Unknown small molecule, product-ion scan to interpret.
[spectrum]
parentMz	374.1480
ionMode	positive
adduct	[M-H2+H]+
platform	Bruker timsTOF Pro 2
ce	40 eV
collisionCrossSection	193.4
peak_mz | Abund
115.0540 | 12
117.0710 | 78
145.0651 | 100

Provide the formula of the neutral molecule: C20H20F3N3O
Structure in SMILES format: O=C(c1cccc2c1CCC2)N1CCN(c2ccc(C(F)(F)F)cn2)CC1
